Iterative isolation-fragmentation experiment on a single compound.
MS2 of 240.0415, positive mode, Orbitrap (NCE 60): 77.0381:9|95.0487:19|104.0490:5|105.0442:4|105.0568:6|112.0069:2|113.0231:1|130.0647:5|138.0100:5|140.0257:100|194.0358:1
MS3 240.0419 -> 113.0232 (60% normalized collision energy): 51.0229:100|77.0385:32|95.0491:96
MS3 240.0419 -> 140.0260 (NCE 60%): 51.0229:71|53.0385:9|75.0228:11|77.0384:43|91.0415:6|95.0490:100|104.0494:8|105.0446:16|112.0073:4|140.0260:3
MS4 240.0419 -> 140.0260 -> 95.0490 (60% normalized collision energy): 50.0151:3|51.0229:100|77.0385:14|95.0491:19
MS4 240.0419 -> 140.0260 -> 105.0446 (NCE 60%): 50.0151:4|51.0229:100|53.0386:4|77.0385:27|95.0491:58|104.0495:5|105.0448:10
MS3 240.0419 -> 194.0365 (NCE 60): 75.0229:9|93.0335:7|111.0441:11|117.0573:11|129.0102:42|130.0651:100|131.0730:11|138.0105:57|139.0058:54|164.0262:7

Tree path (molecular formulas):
C11H11ClNO3+ -(C6H6ClN)-> C5H5O3+
C11H11ClNO3+ -(C4H4O3)-> C7H7ClN+
C11H11ClNO3+ -(CH2O2)-> C10H9ClNO+
1. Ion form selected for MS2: [M+H]+
2. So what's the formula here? C11H10ClNO3
3. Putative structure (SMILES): O=C1CC(C(=O)O)CN1c1ccccc1Cl
4. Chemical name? 1-(2-chlorophenyl)-5-oxopyrrolidine-3-carboxylic acid
